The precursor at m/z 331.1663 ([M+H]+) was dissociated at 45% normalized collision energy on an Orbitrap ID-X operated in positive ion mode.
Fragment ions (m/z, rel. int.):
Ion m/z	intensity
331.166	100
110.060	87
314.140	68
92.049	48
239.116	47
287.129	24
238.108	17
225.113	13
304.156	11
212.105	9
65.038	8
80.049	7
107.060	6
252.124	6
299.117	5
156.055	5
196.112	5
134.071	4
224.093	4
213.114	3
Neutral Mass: 330.1593
Precursor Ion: C19H19N6+
Fragments: 314.140 C19H16N5+, 239.116 C13H13N5+, 238.108 C13H12N5+, 225.113 C13H13N4+, 92.049 C6H6N+
Neutral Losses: H3N (ammonia) to 314.140
Formula: C19H18N6
Rdbe: 14
Groups: aniline nitrogen; benzene ring; pyridine; pyrazole; pyrimidine
Name: 1-(3,4-dimethylphenyl)-N-(pyridin-2-ylmethyl)-1H-pyrazolo[3,4-d]pyrimidin-4-amine
Smiles: Cc1ccc(-n2ncc3c(NCc4ccccn4)ncnc32)cc1C
